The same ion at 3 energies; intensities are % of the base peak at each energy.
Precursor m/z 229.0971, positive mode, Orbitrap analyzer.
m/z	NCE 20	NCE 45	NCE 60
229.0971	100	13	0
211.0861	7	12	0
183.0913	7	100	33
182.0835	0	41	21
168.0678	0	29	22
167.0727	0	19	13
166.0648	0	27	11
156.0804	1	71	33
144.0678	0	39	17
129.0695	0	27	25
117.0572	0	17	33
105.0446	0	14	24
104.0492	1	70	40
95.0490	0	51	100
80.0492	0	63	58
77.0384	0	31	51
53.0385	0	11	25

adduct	[M+H]+
fragments	211.0861 C13H11N2O+, 183.0913 C12H11N2+, 182.0835 C12H10N2+, 168.0678 C11H8N2+, 167.0727 C12H9N+, 166.0648 C12H8N+, 156.0804 C11H10N+, 144.0678 C9H8N2+
formula	C13H12N2O2
smiles	c1nn(-c2ccccc2)cc1C1CC1C(=O)O
